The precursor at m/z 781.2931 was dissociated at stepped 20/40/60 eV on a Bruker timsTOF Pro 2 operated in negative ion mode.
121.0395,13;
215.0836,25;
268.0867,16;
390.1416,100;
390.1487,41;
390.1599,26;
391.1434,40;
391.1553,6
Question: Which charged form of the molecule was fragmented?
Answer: [2M-H]-
Question: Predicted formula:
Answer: C20H20F3N3O2
Question: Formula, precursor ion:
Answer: C40H39F6N6O4-
Question: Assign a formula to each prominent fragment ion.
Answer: 121.0395 C6H5N2O-
Question: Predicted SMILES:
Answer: O=C(Nc1ccc(CC(F)(F)F)cc1)C1CCN(C(=O)c2ccccn2)CC1
